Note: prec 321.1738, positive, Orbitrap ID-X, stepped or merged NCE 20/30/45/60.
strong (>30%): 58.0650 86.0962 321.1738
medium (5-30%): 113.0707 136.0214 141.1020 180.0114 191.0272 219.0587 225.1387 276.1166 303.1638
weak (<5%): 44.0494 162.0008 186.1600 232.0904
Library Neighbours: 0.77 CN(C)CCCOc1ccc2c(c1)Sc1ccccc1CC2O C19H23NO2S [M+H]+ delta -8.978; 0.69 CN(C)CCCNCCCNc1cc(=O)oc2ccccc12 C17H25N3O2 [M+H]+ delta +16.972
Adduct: [M+H]+
Candidate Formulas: C13H22F2N4O3 (+1.6 ppm), C16H24N4OS (-1.7 ppm), C11H24F4N4S (+2.3 ppm), C17H30Cl2O (-2.6 ppm), C8H23ClF2N8O (+4.3 ppm); 13 CHNOPSFCl formulas within 5 ppm
Formula: C16H24N4OS
Precursor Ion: C16H25N4OS+
Neutral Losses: H2O (water) to 303.1638
Groups: amide, secondary amine, tertiary amine, benzene ring, thiazole
Smiles: O=C(NCCCNCCCN(C)C)c1nc2ccccc2s1
